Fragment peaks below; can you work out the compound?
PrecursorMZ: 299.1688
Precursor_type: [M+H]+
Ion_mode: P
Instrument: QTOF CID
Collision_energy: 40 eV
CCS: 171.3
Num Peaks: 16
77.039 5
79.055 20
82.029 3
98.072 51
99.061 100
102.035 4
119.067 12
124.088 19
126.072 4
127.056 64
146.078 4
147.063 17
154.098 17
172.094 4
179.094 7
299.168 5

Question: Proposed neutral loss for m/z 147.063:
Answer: C7H12N4
Question: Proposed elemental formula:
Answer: C14H20F2N4O
Question: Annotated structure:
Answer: Cc1nc(C)n(C2CN(C(=O)C3CCCCC3(F)F)C2)n1
